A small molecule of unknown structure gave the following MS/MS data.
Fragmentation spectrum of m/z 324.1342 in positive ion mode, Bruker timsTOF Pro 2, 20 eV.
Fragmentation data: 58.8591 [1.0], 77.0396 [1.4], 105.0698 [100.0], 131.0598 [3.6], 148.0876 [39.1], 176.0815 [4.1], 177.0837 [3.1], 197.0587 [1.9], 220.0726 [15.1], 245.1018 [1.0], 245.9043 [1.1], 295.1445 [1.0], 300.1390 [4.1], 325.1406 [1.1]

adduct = [M+H]+
formula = C18H17N3O3
smiles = c1ccccc1C(C)NC(=O)Cn1c(-c2ccccc2)noc1=O
